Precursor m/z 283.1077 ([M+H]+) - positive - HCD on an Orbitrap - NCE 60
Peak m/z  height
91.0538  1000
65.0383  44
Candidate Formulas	C16H14N2O3 (-0.1 ppm), C8H16ClFN6O2 (-1.1 ppm), C13H18ClF3O (+2.1 ppm), C12H18F3O2P (+2.7 ppm), C11H17F3N2OS (-3.4 ppm); 17 CHNOPSFCl formulas within 5 ppm
Formula	C16H14N2O3
Class	Indazoles
Smiles	O=C(O)COc1nn(Cc2ccccc2)c2ccccc12
Name	bendazac
